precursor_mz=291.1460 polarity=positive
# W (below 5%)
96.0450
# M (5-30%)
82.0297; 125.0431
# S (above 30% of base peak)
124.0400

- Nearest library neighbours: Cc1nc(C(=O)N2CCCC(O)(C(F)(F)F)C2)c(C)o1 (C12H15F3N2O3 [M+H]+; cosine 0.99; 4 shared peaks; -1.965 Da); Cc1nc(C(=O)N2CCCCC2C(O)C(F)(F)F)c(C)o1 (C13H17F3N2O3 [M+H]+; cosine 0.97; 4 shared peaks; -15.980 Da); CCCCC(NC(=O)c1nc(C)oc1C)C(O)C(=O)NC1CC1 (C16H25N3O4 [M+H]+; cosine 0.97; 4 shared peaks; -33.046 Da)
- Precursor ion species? [M+H]+
- Monoisotopic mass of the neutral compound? 290.1379
- Candidate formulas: C9H21F3N4OS (-0.3 ppm), C14H18N4O3 (+2.9 ppm), C14H26O2S2 (+4.5 ppm), C14H21ClF2N2 (+8.9 ppm); 19 CHNOPSFCl formulas within 10 ppm
- Give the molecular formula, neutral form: C14H18N4O3
- Top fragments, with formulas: 124.0400 C6H6NO2+, 96.0450 C5H6NO+, 82.0297 C4H4NO+
- Which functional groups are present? amide, pyrazole
- Predicted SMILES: Cc1nc(C(=O)NC2CCCC2Oc2cn[nH]c2)c(C)o1
- Which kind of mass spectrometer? Bruker timsTOF Pro 2
- Collision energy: 40 eV
- CCS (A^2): 169.7
